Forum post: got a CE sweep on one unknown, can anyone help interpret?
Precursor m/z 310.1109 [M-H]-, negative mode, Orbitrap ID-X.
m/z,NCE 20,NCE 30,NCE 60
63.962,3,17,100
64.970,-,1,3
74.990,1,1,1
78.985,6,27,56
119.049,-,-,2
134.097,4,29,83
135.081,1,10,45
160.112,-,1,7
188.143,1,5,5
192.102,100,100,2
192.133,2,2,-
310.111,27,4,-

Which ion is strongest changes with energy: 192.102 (C11H14NO2-) at the low end, 63.962 (O2S-) at the high end.
Assigned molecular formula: C15H21NO4S. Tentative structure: CC(C)c1ccc(OCC(=O)NC2CCS(=O)(=O)C2)cc1.
